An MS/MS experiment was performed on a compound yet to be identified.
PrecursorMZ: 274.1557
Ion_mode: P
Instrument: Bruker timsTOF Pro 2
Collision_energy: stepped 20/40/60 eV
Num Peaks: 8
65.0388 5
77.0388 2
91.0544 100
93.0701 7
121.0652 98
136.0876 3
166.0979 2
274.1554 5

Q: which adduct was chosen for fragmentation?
[M+H]+
Which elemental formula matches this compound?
C15H19N3O2
Enter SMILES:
COc1ccccc1CN(CCO)c1nccc(C)n1
